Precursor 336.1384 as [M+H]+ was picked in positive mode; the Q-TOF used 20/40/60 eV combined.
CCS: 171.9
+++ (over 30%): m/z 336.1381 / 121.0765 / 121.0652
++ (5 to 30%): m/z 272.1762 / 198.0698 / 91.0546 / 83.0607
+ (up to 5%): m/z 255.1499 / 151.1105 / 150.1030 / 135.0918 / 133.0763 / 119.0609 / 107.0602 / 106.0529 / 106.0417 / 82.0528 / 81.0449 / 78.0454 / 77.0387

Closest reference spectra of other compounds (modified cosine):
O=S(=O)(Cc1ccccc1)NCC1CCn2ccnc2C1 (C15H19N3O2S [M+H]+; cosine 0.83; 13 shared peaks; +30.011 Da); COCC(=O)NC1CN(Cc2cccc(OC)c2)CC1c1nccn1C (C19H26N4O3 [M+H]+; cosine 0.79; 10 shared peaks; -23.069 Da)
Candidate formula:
C16H21N3O3S
Compound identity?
N-({5H,6H,7H,8H-imidazo[1,2-a]pyridin-7-yl}methyl)-1-(3-methoxyphenyl)methanesulfonamide
Molecular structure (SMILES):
COc1cccc(CS(=O)(=O)NCC2CCn3ccnc3C2)c1
